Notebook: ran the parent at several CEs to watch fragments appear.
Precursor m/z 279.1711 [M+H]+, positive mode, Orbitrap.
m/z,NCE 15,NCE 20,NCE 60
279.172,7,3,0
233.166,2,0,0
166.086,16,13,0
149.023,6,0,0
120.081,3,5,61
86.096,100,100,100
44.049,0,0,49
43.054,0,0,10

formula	C15H22N2O3
smiles	CC(C)CC(N)C(=O)NC(Cc1ccccc1)C(=O)O
name	H-leu-phe-oh
